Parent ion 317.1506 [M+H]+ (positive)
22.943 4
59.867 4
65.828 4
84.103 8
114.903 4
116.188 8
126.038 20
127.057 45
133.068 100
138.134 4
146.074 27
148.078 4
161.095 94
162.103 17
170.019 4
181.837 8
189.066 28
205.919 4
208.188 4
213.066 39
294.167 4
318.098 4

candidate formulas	C17H20N2O4 (+3.2 ppm), C15H17FN6O (-4.6 ppm), C17H21ClN4 (-6.8 ppm), C17H23ClF2O (+8.8 ppm), C13H22FN4O2P (-9.9 ppm); 46 CHNOPSFCl formulas within 10 ppm
formula	C17H20N2O4
fragments	148.078 C9H10NO+, 146.074 C10H10O+, 133.068 C9H9O+, 127.057 C10H7+
rdbe	9
groups	amide; alcohol; benzene ring
smiles	Cc1onc(CO)c1C(=O)NC1CC(C)(C)Oc2ccccc21
instrument	Bruker timsTOF Pro 2
collision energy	40 eV
ccs	250.9
